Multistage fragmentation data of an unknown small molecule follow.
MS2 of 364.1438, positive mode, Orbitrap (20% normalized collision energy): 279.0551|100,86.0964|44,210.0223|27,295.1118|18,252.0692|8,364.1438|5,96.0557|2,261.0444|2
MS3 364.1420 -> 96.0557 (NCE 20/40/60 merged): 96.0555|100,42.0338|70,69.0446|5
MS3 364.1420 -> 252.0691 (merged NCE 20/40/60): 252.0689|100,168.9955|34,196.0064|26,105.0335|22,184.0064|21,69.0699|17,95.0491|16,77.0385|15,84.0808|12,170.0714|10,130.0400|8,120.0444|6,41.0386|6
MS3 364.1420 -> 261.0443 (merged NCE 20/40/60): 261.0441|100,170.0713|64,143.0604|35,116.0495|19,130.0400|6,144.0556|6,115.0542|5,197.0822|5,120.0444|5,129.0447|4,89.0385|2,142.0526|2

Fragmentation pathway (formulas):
C16H22N5O3S+ -(C12H16N2O3S)-> C4H6N3+
C16H22N5O3S+ -(C4H8N4)-> C12H14NO3S+
C16H22N5O3S+ -(C5H13NO)-> C11H9N4O2S+
Adduct: [M+H]+
Formula: C16H21N5O3S
Smiles: c1(C(=O)NCCn2cncn2)ccccc1S(=O)(=O)N1CCCCC1
